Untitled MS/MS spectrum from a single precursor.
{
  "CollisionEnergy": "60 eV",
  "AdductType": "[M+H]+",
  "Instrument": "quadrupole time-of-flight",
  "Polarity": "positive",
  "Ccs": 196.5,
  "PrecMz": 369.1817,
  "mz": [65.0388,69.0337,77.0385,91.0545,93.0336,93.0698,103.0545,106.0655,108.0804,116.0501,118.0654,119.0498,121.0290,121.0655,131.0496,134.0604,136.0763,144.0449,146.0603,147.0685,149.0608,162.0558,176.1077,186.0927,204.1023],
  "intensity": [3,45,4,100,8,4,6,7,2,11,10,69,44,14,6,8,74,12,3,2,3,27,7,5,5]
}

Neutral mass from [M+H]+: 369.1817 - 1.0073 = 368.1744 Da.
67 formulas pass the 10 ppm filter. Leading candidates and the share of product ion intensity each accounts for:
C14H24N8O2S +0.4 ppm, 100%
C18H25FN2O5 -0.9 ppm, 100%
C21H24N2O4 +2.2 ppm, 100%
C16H25ClN6O2 +4.5 ppm, 100%
Coverage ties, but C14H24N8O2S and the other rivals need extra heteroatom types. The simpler C21H24N2O4 is right (+2.2 ppm; RDBE 11).
MS2 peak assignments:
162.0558 C9H8NO2+, loss of C12H17NO2
136.0763 C8H10NO+, loss of C13H15NO3
121.0655 C8H9O+, loss of C13H16N2O3
121.0290 C7H5O2+, loss of C14H20N2O2
119.0498 C8H7O+, loss of C13H18N2O3
91.0545 C7H7+, loss of C14H18N2O4; benzyl/tropylium
69.0337 C4H5O+, loss of C17H20N2O3
Taken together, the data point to CCOc1ccccc1C(=O)NC(C)c1ccc2c(c1)OC(CC)C(=O)N2 (C21H24N2O4).
Note: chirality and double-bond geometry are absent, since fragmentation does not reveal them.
